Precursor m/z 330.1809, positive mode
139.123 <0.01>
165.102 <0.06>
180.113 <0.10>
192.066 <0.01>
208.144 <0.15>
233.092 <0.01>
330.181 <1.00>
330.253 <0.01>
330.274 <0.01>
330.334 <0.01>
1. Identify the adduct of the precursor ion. [M+H]+
2. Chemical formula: C18H23N3O3
3. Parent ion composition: C18H24N3O3+
4. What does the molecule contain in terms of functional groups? amide; phenol; benzene ring; pyrazole
5. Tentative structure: CCn1nc(C(C)C)cc1C(=O)N1CCOc2cc(O)ccc2C1
6. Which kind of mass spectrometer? Orbitrap ID-X
7. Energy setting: 20% (normalized)
